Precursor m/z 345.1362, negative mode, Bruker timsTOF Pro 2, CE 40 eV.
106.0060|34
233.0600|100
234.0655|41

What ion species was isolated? [M-H]-
What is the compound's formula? C20H18N4O2
What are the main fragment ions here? 106.0060 C4N3O-
Translate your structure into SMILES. N#Cc1nc(-c2cccc3ccccc23)oc1N1CCC(C(N)=O)CC1
